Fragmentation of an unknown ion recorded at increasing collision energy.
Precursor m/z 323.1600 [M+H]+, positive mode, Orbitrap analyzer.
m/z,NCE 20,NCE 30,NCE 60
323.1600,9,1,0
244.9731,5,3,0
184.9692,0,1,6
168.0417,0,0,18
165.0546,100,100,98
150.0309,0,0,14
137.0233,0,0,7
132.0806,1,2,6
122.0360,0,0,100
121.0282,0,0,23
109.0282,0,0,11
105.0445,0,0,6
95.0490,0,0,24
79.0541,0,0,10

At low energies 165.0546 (C9H9O3+) dominates the spectrum; 122.0360 (C7H6O2+) does so at high energies.
1. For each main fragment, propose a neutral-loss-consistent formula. 165.0546 C9H9O3+; 150.0309 C8H6O3+; 122.0360 C7H6O2+; 121.0282 C7H5O2+; 109.0282 C6H5O2+; 95.0490 C6H7O+; 79.0541 C6H7+
2. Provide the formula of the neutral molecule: C16H22N2O5
3. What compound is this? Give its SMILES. COc1cccc(C(=O)N2CCN(C(C)C(=O)O)CC2)c1OC
